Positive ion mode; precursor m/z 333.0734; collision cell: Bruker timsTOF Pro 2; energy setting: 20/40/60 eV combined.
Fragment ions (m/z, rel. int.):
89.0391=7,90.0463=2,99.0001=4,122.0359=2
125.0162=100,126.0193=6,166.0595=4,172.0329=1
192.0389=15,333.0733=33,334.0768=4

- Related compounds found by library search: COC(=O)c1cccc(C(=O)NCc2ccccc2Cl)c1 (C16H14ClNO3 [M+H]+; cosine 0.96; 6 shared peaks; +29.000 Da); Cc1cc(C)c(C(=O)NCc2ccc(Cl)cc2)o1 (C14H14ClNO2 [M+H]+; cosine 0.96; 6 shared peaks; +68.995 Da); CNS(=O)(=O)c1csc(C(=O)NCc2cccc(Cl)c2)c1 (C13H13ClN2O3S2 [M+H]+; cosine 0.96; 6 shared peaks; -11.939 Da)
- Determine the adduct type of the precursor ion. [M+H]+
- What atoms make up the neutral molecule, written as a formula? C13H12ClF3N4O
- Calculated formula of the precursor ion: C13H13ClF3N4O+
- Give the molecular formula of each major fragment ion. 166.0595 C5H7F3N3+, 89.0391 C7H5+
- Please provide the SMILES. O=C(NCc1ccc(Cl)cc1)Nc1cnn(CC(F)(F)F)c1
- Compound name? 1-[(4-chlorophenyl)methyl]-3-[1-(2,2,2-trifluoroethyl)-1H-pyrazol-4-yl]urea
